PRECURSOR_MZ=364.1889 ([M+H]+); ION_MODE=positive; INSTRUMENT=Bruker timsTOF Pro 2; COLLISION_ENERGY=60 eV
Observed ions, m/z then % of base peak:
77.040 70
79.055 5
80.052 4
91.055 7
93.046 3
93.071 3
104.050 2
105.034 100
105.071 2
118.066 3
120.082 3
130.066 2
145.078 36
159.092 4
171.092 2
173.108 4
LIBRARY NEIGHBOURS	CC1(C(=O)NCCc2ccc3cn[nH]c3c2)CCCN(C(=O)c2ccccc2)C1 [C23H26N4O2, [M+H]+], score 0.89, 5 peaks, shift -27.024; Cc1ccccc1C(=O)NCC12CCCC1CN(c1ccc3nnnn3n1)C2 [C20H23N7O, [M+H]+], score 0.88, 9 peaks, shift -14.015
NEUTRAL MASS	363.1808
CANDIDATE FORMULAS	C12H27F2N3O7 (-0.2 ppm), C19H21N7O (+2.4 ppm), C14H21F4N7 (+6.0 ppm), C16H27F2N3O2S (+6.7 ppm); 50 CHNOPSFCl formulas within 10 ppm
FORMULA	C19H21N7O
FRAGMENTS	145.078 C9H9N2+; 105.034 C7H5O+; 77.040 C6H5+
DIAGNOSTIC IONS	105.034 = benzoyl, 77.040 = phenyl
RDBE	13
GROUPS	amide; benzene ring; pyrrolidine
SMILES	O=C(NCC12CCCC1CN(c1ccc3nnnn3n1)C2)c1ccccc1
